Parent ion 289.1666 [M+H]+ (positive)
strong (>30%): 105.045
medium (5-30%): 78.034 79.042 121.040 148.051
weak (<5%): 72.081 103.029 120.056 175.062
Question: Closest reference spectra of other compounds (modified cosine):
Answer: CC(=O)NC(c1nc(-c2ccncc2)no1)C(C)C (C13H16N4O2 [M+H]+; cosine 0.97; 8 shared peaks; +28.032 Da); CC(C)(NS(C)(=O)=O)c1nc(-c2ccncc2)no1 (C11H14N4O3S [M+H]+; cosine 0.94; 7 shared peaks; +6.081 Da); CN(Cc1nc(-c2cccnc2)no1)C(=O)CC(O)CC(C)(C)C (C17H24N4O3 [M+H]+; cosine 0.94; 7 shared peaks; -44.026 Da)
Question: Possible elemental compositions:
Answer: C7H22ClFN8O (+1.4 ppm), C15H20N4O2 (+2.4 ppm), C13H25N2O3P (-3.3 ppm), C12H24ClF3N2 (+4.6 ppm), C8H17FN10O (+7.8 ppm); 15 CHNOPSFCl formulas within 10 ppm
Question: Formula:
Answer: C15H20N4O2
Question: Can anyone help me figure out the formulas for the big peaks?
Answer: 121.040 C6H5N2O+, 105.045 C6H5N2+, 78.034 C5H4N+
Question: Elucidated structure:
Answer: CC(C)C(=O)NC(c1nc(-c2ccncc2)no1)C(C)C
Question: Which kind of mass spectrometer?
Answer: Bruker timsTOF Pro 2
Question: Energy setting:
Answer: 60 eV
